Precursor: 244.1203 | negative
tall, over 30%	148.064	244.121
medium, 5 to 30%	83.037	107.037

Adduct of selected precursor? [M-H]-
Empirical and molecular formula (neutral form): C12H15N5O
Precursor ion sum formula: C12H14N5O-
Loss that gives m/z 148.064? C6H8O
Does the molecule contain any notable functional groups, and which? alcohol, pyrimidine
Structural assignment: Cc1cc(NC2C=CC(CO)C2)n2ncnc2n1
MS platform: Bruker timsTOF Pro 2
Energy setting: stepped 20/40/60 eV
CCS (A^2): 167.9
